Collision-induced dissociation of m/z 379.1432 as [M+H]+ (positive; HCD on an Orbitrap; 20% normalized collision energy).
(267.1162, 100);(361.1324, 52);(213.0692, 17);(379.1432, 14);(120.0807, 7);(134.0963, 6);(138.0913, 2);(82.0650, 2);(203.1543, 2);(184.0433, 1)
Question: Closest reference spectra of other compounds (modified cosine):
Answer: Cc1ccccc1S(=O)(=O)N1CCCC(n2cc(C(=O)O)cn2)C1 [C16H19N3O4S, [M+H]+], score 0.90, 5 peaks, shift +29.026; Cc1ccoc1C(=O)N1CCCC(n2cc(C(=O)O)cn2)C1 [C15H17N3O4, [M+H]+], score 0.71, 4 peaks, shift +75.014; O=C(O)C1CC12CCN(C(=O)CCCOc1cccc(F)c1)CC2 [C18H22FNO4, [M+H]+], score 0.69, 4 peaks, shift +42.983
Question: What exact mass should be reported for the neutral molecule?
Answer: 378.1362
Question: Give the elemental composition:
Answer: C17H22N4O4S
Question: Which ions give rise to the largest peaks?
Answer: 361.1324 C17H21N4O3S+; 267.1162 C13H19N2O2S+; 213.0692 C9H13N2O2S+; 120.0807 C8H10N+
Question: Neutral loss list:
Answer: H2O (water) to 361.1324
Question: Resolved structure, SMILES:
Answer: CN(C)c1cccc(S(=O)(=O)N2CCCC(n3cc(C(=O)O)cn3)C2)c1
